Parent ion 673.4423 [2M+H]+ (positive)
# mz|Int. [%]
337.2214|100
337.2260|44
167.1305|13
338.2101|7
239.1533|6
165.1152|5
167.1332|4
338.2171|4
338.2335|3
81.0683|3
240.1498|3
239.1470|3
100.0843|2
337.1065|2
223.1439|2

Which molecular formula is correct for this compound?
C17H28N4O3
Major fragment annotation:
167.1305 C8H15N4+; 165.1152 C8H13N4+; 81.0683 C6H9+
What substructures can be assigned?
amide
Tentative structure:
CC(C)c1nnc2n1CCN(C(=O)C(C)OCC1CCCCO1)C2
Instrument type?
Bruker timsTOF Pro 2
CE:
60 eV
Collision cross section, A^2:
262.4
